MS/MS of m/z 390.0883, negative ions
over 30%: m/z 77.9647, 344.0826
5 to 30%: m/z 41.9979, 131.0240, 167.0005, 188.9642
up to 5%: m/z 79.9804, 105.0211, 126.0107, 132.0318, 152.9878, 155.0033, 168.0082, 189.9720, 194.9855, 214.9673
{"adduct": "[M+HCOO]-", "neutral_mass": "345.0914", "candidate_formulas": "C15H15N5O3S (+1.6 ppm), C17H16ClF4N (-1.9 ppm), C13H22Cl2FNO4 (-2.6 ppm), C14H20ClN3O3S (-3.7 ppm); 41 CHNOPSFCl formulas within 5 ppm", "formula": "C14H20ClN3O3S", "fragments": "344.0826 C14H19ClN3O3S-, 132.0318 C7H4N2O-, 131.0240 C7H3N2O-, 79.9804 H2NO2S-, 77.9647 NO2S-, 41.9979 CNO-", "neutral_losses": "CH2O2 (formic acid from the adduct) to 344.0826", "class": "Benzenoids > Benzene and substituted derivatives > Benzenesulfonamides", "smiles": "CC1CCCC(C)N1NC(=O)c1ccc(Cl)c(S(N)(=O)=O)c1", "name": "clopamide", "instrument": "Orbitrap ID-X", "collision_energy": "NCE 15/20/60 merged"}
